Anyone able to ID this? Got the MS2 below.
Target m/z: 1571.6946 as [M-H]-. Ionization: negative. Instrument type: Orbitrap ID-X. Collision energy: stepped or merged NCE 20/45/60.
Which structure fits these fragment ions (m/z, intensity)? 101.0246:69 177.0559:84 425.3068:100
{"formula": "C75H112O35", "groups": "carboxylic acid, ester, alcohol, methoxy, glycoside, benzene ring", "smiles": "COc1ccc(C=CC(=O)OC2C(C)OC(OC(=O)C34CCC(C)(C)CC3C3=CCC5C6(C)CC(O)C(OC7OC(CO)C(O)C(O)C7O)C(C)(C(=O)O)C6CCC5(C)C3(CO)CC4)C(OC3OC(C)C(OC4OCC(OC5OC(CO)C(O)C(O)C5O)C(O)C4O)C(O)C3O)C2OC2OC(C)C(O)C(O)C2O)cc1", "name": "Senegin III"}
